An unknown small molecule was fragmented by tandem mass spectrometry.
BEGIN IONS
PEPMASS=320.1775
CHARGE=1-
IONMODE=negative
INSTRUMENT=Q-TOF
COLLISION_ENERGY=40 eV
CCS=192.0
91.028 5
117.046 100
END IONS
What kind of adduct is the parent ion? [M-H]-
Deduce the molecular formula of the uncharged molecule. C20H23N3O
SMILES: CC(C)c1cccc(C(C)C)c1NC(=O)c1ccc2nccn2c1
